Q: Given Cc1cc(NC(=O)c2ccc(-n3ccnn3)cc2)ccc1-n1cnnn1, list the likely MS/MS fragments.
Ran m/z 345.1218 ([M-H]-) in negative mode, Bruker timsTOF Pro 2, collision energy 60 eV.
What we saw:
114.0344 : 8%
115.0416 : 17%
116.0502 : 50%
117.0448 : 17%
128.0380 : 3%
129.0322 : 6%
129.0457 : 16%
130.0409 : 5%
131.0251 : 6%
131.0607 : 3%
141.0448 : 3%
144.0565 : 29%
145.0644 : 66%
155.0478 : 2%
156.0573 : 4%
158.0357 : 36%
171.0433 : 12%
172.0517 : 100%
233.0586 : 2%
248.0812 : 3%
